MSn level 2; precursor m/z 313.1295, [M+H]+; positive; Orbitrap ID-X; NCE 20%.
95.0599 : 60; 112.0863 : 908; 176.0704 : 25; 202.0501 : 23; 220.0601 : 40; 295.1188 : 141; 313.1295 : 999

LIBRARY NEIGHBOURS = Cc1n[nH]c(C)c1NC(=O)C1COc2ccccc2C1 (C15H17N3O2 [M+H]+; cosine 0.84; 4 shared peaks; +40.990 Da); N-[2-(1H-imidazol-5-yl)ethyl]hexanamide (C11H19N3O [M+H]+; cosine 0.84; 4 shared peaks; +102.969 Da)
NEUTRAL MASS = 312.1222
FORMULA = C16H16N4O3
FRAGMENTS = 295.1188 C16H15N4O2+, 112.0863 C5H10N3+, 95.0599 C5H7N2+
SMILES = COc1ccc2c(=O)c(C(=O)NCCc3cnc[nH]3)c[nH]c2c1
